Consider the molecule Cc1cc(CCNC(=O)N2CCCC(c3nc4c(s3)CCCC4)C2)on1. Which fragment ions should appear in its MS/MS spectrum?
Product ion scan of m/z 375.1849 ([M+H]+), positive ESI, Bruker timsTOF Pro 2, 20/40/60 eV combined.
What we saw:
S (>30%): 249.107 [C13H17N2OS+] 375.186 [C19H27N4O2S+]
M (5-30%): 152.053 [C8H10NS+] 178.069 [C10H12NS+] 194.100 [C11H16NS+] 204.085 [C12H14NS+] 206.100 [C12H16NS+] 223.127 [C12H19N2S+]
W (<5%): 166.069 [C9H12NS+]
Ion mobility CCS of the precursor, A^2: 178.5
